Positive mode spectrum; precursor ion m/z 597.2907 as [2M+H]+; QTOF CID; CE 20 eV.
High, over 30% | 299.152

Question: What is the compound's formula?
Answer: C16H18N4O2
Question: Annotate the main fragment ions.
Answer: 299.152 C16H19N4O2+
